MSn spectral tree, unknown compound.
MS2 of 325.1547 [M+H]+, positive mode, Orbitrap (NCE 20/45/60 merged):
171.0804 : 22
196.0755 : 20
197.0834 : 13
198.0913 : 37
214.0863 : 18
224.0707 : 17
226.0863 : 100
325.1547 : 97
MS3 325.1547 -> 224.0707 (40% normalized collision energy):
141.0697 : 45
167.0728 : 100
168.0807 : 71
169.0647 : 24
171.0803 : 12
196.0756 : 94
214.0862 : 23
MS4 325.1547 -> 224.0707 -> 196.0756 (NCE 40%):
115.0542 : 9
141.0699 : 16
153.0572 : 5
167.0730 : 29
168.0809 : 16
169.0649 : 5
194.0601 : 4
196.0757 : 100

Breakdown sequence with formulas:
C19H21N2O3+ -(C5H11NO)-> C14H10NO2+ -(CO)-> C13H10NO+
{"formula": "C19H20N2O3", "smiles": "O=C(c1cncc(-c2ccc3c(c2)CCO3)c1)N1CCCC1CO"}
